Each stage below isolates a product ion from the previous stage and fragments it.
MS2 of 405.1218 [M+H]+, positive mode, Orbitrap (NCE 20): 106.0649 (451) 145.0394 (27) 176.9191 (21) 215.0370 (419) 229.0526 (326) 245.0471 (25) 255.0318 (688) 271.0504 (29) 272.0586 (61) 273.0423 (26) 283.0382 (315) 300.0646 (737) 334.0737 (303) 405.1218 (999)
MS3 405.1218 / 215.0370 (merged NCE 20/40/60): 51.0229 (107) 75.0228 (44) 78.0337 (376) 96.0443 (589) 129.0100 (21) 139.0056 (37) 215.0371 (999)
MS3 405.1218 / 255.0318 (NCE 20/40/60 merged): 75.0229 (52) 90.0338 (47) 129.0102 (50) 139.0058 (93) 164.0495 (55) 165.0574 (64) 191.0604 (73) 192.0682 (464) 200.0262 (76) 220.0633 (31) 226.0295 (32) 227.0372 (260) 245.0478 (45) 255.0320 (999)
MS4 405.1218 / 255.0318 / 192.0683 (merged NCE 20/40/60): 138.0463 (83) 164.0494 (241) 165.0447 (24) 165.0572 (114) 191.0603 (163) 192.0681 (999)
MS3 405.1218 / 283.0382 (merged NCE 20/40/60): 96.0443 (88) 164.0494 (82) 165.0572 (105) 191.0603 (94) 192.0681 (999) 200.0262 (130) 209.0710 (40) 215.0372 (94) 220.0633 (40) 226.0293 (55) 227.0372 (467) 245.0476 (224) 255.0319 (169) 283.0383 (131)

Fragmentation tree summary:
C21H18ClN6O+, minus C7H10N2 gives C14H8ClN4O+
What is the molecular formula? C21H17ClN6O
2D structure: CC(NC(=O)c1nnn(-c2ccccc2Cl)c1-c1ccccn1)c1cccnc1
